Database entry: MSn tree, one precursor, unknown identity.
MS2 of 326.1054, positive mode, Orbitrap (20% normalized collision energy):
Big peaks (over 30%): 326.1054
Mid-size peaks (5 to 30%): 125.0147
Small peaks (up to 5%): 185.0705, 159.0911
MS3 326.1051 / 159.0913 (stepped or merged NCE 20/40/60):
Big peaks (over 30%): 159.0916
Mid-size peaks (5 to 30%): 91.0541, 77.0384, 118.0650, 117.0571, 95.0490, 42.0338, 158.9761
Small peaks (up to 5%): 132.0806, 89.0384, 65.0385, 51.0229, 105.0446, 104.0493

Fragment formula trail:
C18H17ClN3O+, minus C8H6ClNO gives C10H11N2+
Adduct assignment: [M+H]+
Formula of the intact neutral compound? C18H16ClN3O
Compound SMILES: Cc1cc(C(=O)NCc2ccc(Cl)cc2)n(-c2ccccc2)n1
Which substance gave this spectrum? N-[(4-CHLOROPHENYL)METHYL]-3-METHYL-1-PHENYL-1H-PYRAZOLE-5-CARBOXAMIDE
